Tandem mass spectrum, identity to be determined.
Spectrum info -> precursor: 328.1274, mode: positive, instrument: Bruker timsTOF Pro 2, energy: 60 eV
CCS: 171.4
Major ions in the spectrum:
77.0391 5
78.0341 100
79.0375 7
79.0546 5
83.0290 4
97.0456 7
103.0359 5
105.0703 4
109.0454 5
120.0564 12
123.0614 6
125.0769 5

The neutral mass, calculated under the [M+H]+ assumption, is 328.1274 - 1.0073 = 327.1201 Da.
Of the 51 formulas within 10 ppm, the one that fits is C15H16F3N3O2 (+2.0 ppm, RDBE 8).
Observed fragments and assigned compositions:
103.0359 C5H5F2+, loss of C10H12FN3O2
83.0290 C5H4F+, loss of C10H13F2N3O2
79.0546 C6H7+, loss of C9H10F3N3O2
78.0341 C5H4N+, loss of C10H13F3N2O2
Pretty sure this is O=c1onc(-c2ccccn2)n1CC1CCC(C(F)(F)F)CC1 - formula checks out as C15H16F3N3O2.
